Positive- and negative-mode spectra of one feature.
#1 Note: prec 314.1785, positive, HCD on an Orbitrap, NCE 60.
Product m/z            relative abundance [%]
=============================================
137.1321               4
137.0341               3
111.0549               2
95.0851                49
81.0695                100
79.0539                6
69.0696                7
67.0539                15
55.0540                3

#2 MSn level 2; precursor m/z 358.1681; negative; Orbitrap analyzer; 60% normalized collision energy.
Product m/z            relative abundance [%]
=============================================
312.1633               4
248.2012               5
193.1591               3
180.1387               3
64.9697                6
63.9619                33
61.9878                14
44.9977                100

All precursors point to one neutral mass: 313.1712 from 314.1785 as [M+H]+; 313.1699 from 358.1681 as [M+HCOO]-.
{"formula": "C16H27NO3S", "fragments": "from the [M+HCOO]- precursor, 312.1633 C16H26NO3S-; 248.2012 C16H26NO-; 64.9697 HO2S-; 63.9619 O2S-", "smiles": "O=C(NC1CCS(=O)(=O)CC1)C1CCC2CCCCC2C1"}
